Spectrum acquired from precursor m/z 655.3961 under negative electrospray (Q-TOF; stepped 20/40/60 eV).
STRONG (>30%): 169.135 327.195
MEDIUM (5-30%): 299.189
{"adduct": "[2M-H]-", "formula": "C17H24N6O", "fragments": "327.195 C17H23N6O-; 169.135 C9H17N2O-", "groups": "amide; tertiary amine; benzene ring", "smiles": "CC(C(=O)NCc1ccc(-c2nnn[nH]2)cc1)N1CCCCCC1", "name": "2-(azepan-1-yl)-N-{[4-(1H-1,2,3,4-tetrazol-5-yl)phenyl]methyl}propanamide"}
